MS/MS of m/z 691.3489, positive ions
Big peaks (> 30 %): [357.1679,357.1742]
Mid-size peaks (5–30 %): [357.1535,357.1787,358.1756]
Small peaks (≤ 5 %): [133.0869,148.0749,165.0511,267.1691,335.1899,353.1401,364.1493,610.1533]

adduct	[2M+Na]+
formula	C20H22N4O
precursor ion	C40H44N8NaO2+
rdbe	12
groups	amide; secondary amine; benzene ring; pyrazole
smiles	CC(=O)Nc1ccc(CNCCc2ccc(-n3cccn3)cc2)cc1
name	N-{4-[({2-[4-(1H-pyrazol-1-yl)phenyl]ethyl}amino)methyl]phenyl}acetamide
instrument	Bruker timsTOF Pro 2
collision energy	40 eV
ccs	250.4
